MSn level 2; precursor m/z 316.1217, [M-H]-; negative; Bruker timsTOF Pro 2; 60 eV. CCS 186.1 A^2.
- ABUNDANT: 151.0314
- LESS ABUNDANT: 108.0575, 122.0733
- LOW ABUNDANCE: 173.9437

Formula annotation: C15H16FN5O2
Annotated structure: Cc1nnc(C2OCCC2CNc2nc3c(F)cccc3o2)[nH]1
